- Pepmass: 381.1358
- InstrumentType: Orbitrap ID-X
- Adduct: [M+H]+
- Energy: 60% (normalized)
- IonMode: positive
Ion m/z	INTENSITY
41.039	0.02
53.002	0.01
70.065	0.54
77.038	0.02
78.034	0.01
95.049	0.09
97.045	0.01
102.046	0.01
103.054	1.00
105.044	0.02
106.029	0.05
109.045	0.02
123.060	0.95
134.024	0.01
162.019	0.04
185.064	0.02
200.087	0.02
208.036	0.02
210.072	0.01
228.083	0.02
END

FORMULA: C20H17FN4O3
SMILES: O=C1c2cc3nnn(CCc4cccc(F)c4)c(=O)c3cc2OCN1C1CC1
NAME: Tulrampator
